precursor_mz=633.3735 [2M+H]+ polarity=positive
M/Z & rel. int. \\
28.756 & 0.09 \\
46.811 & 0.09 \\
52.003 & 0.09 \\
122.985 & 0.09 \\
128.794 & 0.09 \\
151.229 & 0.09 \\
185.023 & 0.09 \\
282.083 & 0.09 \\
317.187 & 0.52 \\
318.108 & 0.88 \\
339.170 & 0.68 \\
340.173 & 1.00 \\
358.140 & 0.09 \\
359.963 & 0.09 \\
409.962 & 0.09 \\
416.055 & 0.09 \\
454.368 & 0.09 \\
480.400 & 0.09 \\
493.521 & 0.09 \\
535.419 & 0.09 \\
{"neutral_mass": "316.1821", "formula": "C15H28N2O3S", "groups": "amide; sulfonamide; piperidine", "smiles": "CC(NS(C)(=O)=O)C(=O)N1CCCC2(CCCCCC2)C1", "instrument": "Bruker timsTOF Pro 2", "collision_energy": "20/40/60 eV combined", "ccs": "234.0"}
